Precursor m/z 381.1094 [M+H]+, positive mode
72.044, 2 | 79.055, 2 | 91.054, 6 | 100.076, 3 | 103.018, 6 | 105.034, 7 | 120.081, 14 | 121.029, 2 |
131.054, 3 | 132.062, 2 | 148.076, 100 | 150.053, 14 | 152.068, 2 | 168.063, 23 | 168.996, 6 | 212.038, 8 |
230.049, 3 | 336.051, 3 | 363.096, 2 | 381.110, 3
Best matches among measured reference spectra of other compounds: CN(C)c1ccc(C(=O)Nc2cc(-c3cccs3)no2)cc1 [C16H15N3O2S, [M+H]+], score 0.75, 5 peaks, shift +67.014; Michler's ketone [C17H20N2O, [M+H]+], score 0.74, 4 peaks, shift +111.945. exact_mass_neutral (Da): 380.1018. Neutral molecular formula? C15H19F3N2O4S. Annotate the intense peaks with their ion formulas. 212.038 C9H10NO3S+; 168.996 C7H5O3S+; 168.063 C6H9F3NO+; 150.053 C6H7F3N+; 148.076 C9H10NO+; 120.081 C8H10N+; 105.034 C7H5O+; 103.018 C7H3O+. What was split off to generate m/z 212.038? C6H10F3NO. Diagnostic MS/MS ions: 105.034 = benzoyl. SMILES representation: CN(C)C(=O)c1cccc(S(=O)(=O)N2CCC(O)(C(F)(F)F)CC2)c1. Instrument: Bruker timsTOF Pro 2. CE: 40 eV. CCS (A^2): 184.9.
